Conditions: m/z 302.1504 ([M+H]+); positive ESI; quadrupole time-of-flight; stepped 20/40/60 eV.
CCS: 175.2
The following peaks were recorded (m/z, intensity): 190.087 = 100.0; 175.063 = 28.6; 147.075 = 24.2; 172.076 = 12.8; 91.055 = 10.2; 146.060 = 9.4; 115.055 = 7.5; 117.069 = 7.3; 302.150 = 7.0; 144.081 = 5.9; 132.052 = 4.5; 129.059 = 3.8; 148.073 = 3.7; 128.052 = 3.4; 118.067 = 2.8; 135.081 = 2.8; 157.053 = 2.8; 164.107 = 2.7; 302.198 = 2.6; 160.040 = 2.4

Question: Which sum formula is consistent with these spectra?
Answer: C16H19N3O3
Question: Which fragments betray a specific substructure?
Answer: 91.055 = benzyl/tropylium
Question: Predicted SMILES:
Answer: COc1cccc2c1CCN(C(=O)Nc1c(C)noc1C)C2
Question: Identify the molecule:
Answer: N-(3,5-dimethyl-1,2-oxazol-4-yl)-5-methoxy-1,2,3,4-tetrahydroisoquinoline-2-carboxamide
